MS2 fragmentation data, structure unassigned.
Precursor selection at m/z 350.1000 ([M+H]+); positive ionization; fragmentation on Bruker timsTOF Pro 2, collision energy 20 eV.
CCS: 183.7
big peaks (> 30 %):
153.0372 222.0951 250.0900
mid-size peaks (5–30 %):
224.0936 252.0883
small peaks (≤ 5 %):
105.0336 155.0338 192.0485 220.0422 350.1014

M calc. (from [M+H]+): 350.1000 - 1.0073 = 349.0927 Da
Formula: C16H19N3O2S2, +2.4 ppm, RDBE 9 (one of 96 candidates at 10 ppm).
Taking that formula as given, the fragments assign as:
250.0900 C13H16NO2S+, loss of C3H4N2S
222.0951 C12H16NOS+, loss of C4H4N2OS
220.0422 C11H10NO2S+, loss of C5H10N2S
192.0485 C10H10NOS+, loss of C6H10N2OS
153.0372 C8H9OS+, loss of C8H11N3OS
It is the C16H19N3O2S2 compound drawn as CCc1sc(C(=O)N2CCCC2C(=O)Nc2nccs2)cc1C.
